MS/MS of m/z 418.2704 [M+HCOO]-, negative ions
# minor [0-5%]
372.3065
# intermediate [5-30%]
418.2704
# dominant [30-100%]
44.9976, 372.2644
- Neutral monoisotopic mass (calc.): 373.2729
- What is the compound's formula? C22H35N3O2
- Structure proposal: Cc1[nH]c(C(=O)N2CCC(CC(=O)NC3CCCCCC3)CC2)c(C)c1C
- Known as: N-cycloheptyl-2-[1-(3,4,5-trimethyl-1H-pyrrole-2-carbonyl)piperidin-4-yl]acetamide
- Instrument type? Orbitrap ID-X
- Collision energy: 15% (normalized)
